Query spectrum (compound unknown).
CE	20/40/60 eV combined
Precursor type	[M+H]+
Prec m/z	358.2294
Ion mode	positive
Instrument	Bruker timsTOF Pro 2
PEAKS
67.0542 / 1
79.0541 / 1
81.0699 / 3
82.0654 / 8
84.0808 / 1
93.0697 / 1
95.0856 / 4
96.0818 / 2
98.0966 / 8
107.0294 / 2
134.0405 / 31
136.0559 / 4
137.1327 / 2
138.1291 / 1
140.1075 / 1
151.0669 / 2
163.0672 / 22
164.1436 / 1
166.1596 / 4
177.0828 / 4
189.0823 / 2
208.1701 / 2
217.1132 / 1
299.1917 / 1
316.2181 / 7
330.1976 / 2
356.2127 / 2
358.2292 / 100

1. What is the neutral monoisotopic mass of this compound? 357.2216
2. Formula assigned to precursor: C21H29FN3O+
3. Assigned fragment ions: 163.0672 C9H8FN2+, 134.0405 C8H5FN+, 98.0966 C6H12N+
4. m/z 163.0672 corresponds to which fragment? C9H8FN2+
5. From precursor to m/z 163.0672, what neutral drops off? C12H21NO
6. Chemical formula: C21H28FN3O
7. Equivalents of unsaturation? 9
8. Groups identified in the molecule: amide; tertiary amine; nitrile; benzene ring; piperidine; aryl fluoride
9. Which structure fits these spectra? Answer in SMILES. C1CC(C2CCCCCN2C(C)=O)CCN1Cc1cc(F)ccc1C#N
